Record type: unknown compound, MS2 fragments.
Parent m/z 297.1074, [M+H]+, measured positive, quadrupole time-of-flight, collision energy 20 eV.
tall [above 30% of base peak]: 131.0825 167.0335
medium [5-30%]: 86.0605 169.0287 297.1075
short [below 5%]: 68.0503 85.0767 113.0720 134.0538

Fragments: 167.0335 C9H8FS+, 131.0825 C5H11N2O2+, 86.0605 C4H8NO+
Formula: C14H17FN2O2S
Groups: amide, alcohol, secondary amine, thioether, benzene ring, pyrrolidine, aryl fluoride
Smiles: O=C(NC1CCSc2c(F)cccc21)C1CC(O)CN1
Name: N-(8-fluoro-3,4-dihydro-2H-1-benzothiopyran-4-yl)-4-hydroxypyrrolidine-2-carboxamide
